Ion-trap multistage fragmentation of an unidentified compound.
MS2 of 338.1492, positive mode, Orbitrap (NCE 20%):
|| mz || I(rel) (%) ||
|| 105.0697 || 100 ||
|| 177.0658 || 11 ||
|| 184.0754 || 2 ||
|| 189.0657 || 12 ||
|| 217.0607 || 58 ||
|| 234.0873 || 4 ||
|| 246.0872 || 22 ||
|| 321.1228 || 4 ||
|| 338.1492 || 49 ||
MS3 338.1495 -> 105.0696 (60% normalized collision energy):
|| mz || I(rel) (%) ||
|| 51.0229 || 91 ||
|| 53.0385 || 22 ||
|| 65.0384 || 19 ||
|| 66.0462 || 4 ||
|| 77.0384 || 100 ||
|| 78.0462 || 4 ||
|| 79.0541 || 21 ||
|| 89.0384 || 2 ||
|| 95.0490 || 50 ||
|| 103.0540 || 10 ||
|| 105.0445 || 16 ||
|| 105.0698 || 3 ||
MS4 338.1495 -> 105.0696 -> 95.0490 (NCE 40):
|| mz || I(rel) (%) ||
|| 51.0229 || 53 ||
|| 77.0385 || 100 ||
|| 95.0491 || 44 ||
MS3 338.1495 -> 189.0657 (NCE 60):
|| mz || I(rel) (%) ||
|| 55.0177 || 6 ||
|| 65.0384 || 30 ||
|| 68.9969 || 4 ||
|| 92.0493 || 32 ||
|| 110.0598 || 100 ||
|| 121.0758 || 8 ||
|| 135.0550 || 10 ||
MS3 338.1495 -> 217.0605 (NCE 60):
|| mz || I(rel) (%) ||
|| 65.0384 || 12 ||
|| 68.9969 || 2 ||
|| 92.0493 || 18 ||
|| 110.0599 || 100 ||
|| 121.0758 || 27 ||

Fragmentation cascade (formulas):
C19H20N3O3+ -(C11H11N3O3)-> C8H9+
C19H20N3O3+ -(C9H11NO)-> C10H9N2O2+
C19H20N3O3+ -(C8H11N)-> C11H9N2O3+
{"adduct": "[M+H]+", "formula": "C19H19N3O3", "smiles": "Cc1ccc(CNC(=O)COc2cc(=O)n3cccc(C)c3n2)cc1"}
